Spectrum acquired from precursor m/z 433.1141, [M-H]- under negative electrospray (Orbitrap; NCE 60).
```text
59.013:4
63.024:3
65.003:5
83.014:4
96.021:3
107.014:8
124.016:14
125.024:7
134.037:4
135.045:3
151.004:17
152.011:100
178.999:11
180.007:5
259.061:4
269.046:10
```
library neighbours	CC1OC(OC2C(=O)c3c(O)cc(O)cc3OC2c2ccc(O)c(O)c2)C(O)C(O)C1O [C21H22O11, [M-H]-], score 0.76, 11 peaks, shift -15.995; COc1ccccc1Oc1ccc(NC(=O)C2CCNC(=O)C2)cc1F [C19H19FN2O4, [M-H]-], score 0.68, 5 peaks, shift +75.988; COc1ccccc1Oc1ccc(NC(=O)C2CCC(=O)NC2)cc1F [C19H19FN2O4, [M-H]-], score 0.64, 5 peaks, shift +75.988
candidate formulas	C21H22O10 (+0.2 ppm), C22H26O5S2 (-1.8 ppm), C15H31O8PS2 (+3.6 ppm), C15H23F5N4OS2 (-4.5 ppm); 131 CHNOPSFCl formulas within 5 ppm
formula	C21H22O10
precursor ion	C21H21O10-
class	Flavonoids / Flavonoid glycosides
np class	Shikimates and Phenylpropanoids > Flavonoids
name	Engeletin
smiles	Oc1cc(O)cc2c1C(=O)C(OC1OC(C)C(O)C(O)C1O)C(c1ccc(O)cc1)O2
reported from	Vitis vinifera, Smilax glabra, Smilax china and 2 more
